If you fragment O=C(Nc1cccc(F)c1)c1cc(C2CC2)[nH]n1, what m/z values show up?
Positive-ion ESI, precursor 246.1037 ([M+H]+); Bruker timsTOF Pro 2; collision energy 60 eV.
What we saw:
abundant at m/z 77.0391 [C6H5+].
less abundant at m/z 80.0499,135.0548 [C7H7N2O+].
low abundance at m/z 67.0299,67.0417,74.0165,75.0230 [C6H3+],95.0293 [C6H4F+],135.0593.
CCS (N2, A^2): 156.1
